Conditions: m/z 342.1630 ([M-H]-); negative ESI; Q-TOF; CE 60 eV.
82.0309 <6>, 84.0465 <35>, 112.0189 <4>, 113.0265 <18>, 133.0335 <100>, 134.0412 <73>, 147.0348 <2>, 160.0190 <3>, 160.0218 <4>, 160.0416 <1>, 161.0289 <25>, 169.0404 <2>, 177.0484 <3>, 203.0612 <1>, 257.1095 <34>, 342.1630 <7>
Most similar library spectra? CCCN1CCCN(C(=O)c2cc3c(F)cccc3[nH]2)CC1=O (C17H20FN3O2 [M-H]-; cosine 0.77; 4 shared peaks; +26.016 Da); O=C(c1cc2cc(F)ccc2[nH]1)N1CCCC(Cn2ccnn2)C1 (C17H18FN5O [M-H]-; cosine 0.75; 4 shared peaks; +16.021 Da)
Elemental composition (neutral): C19H22FN3O2
Major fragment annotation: 257.1095 C15H14FN2O-; 161.0289 C9H4FNO-; 160.0218 C9H3FNO-; 134.0412 C8H5FN-; 133.0335 C8H4FN-; 113.0265 C8H3N-; 112.0189 C8H2N-; 84.0465 C4H6NO-
Give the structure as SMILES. N1(C2CCCN(C(=O)c3c[nH]c4cccc(F)c34)CC2)CCCC1=O
